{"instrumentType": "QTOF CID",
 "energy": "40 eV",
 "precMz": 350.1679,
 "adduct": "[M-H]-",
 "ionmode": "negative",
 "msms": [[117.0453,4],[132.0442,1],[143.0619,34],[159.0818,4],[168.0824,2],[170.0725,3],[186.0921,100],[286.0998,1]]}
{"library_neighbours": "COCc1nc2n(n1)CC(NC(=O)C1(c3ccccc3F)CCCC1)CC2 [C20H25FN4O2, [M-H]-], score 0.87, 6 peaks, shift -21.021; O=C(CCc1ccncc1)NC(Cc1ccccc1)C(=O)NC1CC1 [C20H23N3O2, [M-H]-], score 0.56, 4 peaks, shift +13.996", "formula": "C21H22FN3O", "fragments": "186.0921 C12H12NO-; 143.0619 C9H7N2-; 117.0453 C7H5N2-", "smiles": "CC(NC(=O)C1(c2ccccc2F)CCCC1)c1nc2ccccc2[nH]1", "name": "N-[(1S)-1-(1H-1,3-benzodiazol-2-yl)ethyl]-1-(2-fluorophenyl)cyclopentane-1-carboxamide"}
